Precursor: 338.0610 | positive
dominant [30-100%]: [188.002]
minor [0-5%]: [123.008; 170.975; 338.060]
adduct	[M+H]+
formula	C14H12FN3O4S
name	5-[3-(4-fluoro-3-methylphenyl)-1,2,4-oxadiazol-5-yl]-2-methylfuran-3-sulfonamide
smiles	Cc1cc(-c2noc(-c3cc(S(N)(=O)=O)c(C)o3)n2)ccc1F
instrument	Bruker timsTOF Pro 2
collision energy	20 eV
ccs	179.7
